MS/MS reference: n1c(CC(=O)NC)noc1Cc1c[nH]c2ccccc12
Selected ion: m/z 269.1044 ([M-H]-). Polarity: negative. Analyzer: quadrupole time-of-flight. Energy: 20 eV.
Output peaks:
95.0267,6.9% C4H3N2O-
97.0410,100.0% C4H5N2O-
112.0501,12.9% C4H6N3O-
116.0498,18.5% C8H6N-
128.0485,10.4%
142.0653,11.3%
143.0589,5.9%
152.0461,4.2% C6H6N3O2-
156.0443,12.4%
169.0770,16.8%
171.0557,20.0%
195.0538,2.0% C12H7N2O-
197.0605,5.9%
212.0827,60.9% C12H10N3O-
269.1047,43.5% C14H13N4O2-
CCS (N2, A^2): 159.4
